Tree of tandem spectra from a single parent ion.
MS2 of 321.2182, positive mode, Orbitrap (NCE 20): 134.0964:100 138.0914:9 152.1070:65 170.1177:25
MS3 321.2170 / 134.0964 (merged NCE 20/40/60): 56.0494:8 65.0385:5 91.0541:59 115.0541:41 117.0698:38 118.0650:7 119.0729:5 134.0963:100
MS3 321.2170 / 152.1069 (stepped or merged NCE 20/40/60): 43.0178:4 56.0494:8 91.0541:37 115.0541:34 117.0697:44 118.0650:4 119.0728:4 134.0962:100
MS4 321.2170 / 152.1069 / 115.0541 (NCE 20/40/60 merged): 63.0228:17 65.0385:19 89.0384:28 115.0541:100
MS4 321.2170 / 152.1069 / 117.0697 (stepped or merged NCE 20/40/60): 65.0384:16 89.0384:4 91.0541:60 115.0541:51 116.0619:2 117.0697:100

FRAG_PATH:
C18H29N2O3+, minus C9H17NO3 gives C9H12N+
C18H29N2O3+, minus C9H15NO2 gives C9H14NO+, minus H7NO gives C9H7+
C18H29N2O3+, minus C9H15NO2 gives C9H14NO+, minus H5NO gives C9H9+
Question: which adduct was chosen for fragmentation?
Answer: [M+H]+
Question: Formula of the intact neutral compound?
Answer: C18H28N2O3
Question: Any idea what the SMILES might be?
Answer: COC(C1CCCN1)C(C)C(=O)NC(C)C(O)c1ccccc1
Question: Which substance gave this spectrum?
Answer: Dap-NE
